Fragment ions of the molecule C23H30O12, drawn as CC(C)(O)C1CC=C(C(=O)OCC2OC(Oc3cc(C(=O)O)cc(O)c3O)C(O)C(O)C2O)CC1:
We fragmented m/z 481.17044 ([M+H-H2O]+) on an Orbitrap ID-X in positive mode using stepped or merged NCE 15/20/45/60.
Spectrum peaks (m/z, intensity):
149.09612 100 C10H13O+
311.14948 60 C16H23O6+
93.06969 44 C7H9+
167.10688 36 C10H15O2+
293.13895 31 C16H21O5+
121.10105 23 C9H13+
79.05401 17 C6H7+
81.03328 16 C5H5O+
147.08046 10 C10H11O+
105.06963 8 C8H9+
91.05404 6 C7H7+
109.02827 6 C6H5O2+
309.13393 5 C16H21O6+
69.03327 5 C4H5O+
53.03857 5 C4H5+
97.02820 5 C5H5O2+
319.08136 5 C16H15O7+
85.02813 4 C4H5O2+
145.04965 3 C6H9O4+
